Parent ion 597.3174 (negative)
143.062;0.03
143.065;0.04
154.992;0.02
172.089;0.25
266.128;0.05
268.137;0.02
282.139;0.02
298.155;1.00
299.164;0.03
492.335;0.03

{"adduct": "[2M-H]-", "formula": "C17H21N3O2", "smiles": "O=C(CC1(OC)CCC1)N1CC(c2nc3ccccc3[nH]2)C1", "instrument": "Bruker timsTOF Pro 2", "collision_energy": "stepped 20/40/60 eV", "ccs": "266.9"}
